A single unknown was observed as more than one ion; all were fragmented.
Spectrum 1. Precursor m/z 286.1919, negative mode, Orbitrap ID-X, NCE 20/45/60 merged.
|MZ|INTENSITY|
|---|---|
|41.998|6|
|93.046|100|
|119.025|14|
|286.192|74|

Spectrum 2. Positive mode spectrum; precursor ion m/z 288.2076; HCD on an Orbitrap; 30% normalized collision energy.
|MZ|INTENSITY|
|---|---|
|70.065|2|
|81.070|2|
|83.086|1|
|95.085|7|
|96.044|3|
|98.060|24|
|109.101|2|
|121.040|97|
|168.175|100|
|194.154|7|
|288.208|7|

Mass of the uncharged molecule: 287.1992 from 286.1919 as [M-H]-; 287.2003 from 288.2076 as [M+H]+.
Which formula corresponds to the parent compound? C17H25N3O
Major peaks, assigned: from the [M-H]- precursor, 119.025 C6H3N2O-, 93.046 C5H5N2-, 41.998 CNO-
Write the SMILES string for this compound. O=C(Nc1ccncc1)N1CCCC1CC1CCCCC1
